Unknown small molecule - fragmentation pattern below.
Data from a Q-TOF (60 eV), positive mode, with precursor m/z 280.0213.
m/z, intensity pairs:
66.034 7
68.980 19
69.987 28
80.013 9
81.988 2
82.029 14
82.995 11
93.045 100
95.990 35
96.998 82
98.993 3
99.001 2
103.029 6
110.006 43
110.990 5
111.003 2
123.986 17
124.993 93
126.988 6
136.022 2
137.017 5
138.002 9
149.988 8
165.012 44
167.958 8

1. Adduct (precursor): [M+H]+
2. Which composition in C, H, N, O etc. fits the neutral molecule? C11H9N3O2S2
3. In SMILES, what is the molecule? Cn1c(SCc2ccon2)nc2sccc2c1=O
